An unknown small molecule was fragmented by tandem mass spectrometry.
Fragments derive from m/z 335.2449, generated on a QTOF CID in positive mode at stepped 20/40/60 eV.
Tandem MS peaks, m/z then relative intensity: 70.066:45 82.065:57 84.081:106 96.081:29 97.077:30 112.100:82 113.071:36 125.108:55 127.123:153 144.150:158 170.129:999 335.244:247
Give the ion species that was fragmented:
[M+H]+
What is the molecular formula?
C18H30N4O2
Name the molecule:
1-[(1,4-dimethylpiperazin-2-yl)methyl]-3-[1-(3-methylphenoxy)propan-2-yl]urea
Propose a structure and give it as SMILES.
Cc1cccc(OCC(C)NC(=O)NCC2CN(C)CCN2C)c1
